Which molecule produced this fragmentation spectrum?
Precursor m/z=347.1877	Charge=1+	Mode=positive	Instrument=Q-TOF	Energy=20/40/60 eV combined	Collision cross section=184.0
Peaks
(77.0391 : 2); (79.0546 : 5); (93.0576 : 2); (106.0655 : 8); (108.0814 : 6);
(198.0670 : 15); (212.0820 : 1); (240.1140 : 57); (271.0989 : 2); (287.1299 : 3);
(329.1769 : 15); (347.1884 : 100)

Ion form [M+H]+; neutral M computed as 347.1877 - 1.0073 = 346.1804.
Candidates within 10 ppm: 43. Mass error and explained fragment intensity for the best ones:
C18H23FN4O2 -0.2 ppm, 83%
C21H22N4O +3.1 ppm, 99%
C11H20F2N10O +4.2 ppm, 85%
C13H26N6O3S +5.0 ppm, 87%
C18H26N4OS -6.7 ppm, 83%
Going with C21H22N4O here - most fragments fit it, +3.1 ppm off, RDBE 13.
Fragment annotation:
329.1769 C21H21N4+, loss of water (H2O)
287.1299 C18H15N4+, loss of C3H8O
240.1140 C14H14N3O+, loss of C7H9N
198.0670 C11H8N3O+, loss of C10H15N
108.0814 C7H10N+, loss of C14H13N3O
106.0655 C7H8N+, loss of C14H15N3O
79.0546 C6H7+, loss of C15H16N4O
Assigned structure CCc1cccc(C(=O)Nc2ccccc2-c2ncc3n2CCCC3)n1; molecular formula C21H22N4O.
